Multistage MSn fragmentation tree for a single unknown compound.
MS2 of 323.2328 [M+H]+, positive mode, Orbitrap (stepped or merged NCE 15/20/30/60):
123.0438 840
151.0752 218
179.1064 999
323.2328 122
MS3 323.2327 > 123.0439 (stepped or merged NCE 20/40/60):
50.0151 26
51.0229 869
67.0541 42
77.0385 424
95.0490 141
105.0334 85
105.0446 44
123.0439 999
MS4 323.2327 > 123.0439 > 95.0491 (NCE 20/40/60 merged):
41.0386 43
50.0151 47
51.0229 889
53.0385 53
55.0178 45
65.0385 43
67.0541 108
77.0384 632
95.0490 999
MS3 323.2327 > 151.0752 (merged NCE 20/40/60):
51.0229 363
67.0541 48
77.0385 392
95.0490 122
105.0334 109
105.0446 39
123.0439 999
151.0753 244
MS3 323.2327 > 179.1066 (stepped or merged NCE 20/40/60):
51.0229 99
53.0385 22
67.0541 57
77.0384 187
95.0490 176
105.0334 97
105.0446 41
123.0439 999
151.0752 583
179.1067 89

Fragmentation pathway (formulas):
C18H31N2O3+ -(C9H20N2O)-> C9H11O2+
C18H31N2O3+ -(C7H16N2O)-> C11H15O2+
Question: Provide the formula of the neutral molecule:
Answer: C18H30N2O3
Question: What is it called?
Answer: N-(3,4-diethoxybenzyl)-N-[3-(4-morpholinyl)propyl]amine
Question: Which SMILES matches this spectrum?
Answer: CCOc1ccc(CNCCCN2CCOCC2)cc1OCC
